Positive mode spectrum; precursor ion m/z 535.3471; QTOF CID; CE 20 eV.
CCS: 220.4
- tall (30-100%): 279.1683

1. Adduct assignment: [2M+Na]+
2. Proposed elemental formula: C13H24N2O3
3. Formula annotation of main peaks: 279.1683 C13H24N2NaO3+
